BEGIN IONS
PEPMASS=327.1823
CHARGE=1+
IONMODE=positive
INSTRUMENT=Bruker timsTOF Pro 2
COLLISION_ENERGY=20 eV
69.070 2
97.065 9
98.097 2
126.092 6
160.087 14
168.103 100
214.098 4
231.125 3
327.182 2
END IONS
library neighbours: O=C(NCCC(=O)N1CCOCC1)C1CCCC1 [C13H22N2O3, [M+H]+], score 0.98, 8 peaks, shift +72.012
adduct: [M+H]+
formula: C18H22N4O2
groups: amide; benzene ring; pyrazole
smiles: O=C(NCCC(=O)Nc1cccc(-c2ccn[nH]2)c1)C1CCCC1
